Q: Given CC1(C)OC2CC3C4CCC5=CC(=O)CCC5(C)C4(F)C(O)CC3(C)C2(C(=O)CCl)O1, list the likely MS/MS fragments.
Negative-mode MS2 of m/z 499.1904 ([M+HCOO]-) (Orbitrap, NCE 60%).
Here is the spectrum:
(44.998,100%)
(123.081,13%)
(397.201,3%)
(433.177,16%)
